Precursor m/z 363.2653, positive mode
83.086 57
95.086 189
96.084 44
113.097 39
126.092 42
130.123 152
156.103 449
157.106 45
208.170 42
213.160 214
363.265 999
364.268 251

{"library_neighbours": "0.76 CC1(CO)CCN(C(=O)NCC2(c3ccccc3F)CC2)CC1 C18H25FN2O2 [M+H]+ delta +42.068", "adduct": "[M+H]+", "formula": "C21H34N2O3", "fragments": "213.160 C11H21N2O2+; 156.103 C8H14NO2+; 95.086 C7H11+", "smiles": "CC(COc1ccc(C(C)(C)C)cc1)NC(=O)N1CC(C)C(C)(CO)C1", "name": "N-[1-(4-tert-butylphenoxy)propan-2-yl]-3-(hydroxymethyl)-3,4-dimethylpyrrolidine-1-carboxamide", "instrument": "Bruker timsTOF Pro 2", "collision_energy": "stepped 20/40/60 eV", "ccs": "205.5"}
